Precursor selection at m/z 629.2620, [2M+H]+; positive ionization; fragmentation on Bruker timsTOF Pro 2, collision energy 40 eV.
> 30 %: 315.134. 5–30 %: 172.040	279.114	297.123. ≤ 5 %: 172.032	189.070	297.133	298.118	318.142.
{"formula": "C17H18N2O4", "name": "(1R,3S)-3-(1-oxo-1,2-dihydroisoquinoline-3-amido)cyclohexane-1-carboxylic acid", "smiles": "O=C(NC1CCCC(C(=O)O)C1)c1cc2ccccc2c(=O)[nH]1"}
